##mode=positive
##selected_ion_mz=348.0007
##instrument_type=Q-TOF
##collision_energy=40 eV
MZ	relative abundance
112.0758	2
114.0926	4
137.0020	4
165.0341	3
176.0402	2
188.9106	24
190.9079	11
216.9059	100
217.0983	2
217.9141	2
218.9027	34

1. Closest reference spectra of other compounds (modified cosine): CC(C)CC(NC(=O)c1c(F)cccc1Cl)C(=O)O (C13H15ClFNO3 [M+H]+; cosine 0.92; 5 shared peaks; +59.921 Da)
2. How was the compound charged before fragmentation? [M+H]+
3. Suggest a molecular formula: C13H15BrClNO3
4. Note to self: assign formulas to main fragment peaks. 216.9059 C7H3BrClO+; 188.9106 C6H3BrCl+; 114.0926 C6H12NO+
5. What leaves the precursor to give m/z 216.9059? C6H13NO2
6. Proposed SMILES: c1(C(=O)N2CC(OC)CC2CO)cc(Cl)ccc1Br
